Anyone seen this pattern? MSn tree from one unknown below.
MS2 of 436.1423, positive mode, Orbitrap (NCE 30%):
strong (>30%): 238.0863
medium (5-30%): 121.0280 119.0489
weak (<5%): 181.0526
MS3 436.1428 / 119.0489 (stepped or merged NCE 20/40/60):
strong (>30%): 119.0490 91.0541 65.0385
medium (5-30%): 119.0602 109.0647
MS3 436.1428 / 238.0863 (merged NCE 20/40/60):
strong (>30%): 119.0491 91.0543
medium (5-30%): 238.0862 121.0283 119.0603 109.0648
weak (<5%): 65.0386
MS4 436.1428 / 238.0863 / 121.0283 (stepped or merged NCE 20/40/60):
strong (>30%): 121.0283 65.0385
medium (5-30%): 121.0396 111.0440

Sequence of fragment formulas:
C24H23ClN3O3+, minus C16H16ClN3O2 gives C8H7O+
C24H23ClN3O3+, minus C9H11ClN2O gives C15H12NO2+
Q: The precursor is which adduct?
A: [M+H]+
Q: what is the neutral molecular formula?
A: C24H22ClN3O3
Q: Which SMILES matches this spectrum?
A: Cc1ccc(C(=O)Nc2ccc(C(=O)NCCNC(=O)c3ccccc3Cl)cc2)cc1
